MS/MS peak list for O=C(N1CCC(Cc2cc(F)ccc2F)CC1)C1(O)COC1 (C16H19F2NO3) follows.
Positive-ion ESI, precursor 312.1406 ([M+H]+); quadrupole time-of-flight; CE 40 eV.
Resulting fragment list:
DOMINANT, 30-100%: 127.0364, 153.0517, 212.1257 | INTERMEDIATE, 5-30%: 141.0515, 167.0674, 210.1094, 240.1207, 312.1410
Collision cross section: 174.3
